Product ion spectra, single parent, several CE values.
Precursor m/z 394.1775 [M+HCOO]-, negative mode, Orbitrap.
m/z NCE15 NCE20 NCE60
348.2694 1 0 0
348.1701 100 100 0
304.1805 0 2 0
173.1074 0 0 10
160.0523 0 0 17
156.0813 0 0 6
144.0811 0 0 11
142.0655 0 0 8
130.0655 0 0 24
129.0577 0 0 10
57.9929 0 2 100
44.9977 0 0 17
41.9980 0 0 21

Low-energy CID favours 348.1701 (C21H22N3O2-), whereas high-energy CID favours 57.9929 (CNO2-).
Formula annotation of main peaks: 348.1701 C21H22N3O2-; 144.0811 C10H10N-; 130.0655 C9H8N-; 129.0577 C9H7N-; 57.9929 CNO2-; 44.9977 CHO2-; 41.9980 CNO-. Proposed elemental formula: C21H23N3O2. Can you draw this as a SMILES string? [nH]1c(C)c(CCNCc2ccc(C=CC(=O)NO)cc2)c2ccccc12. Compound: Panobinostat.
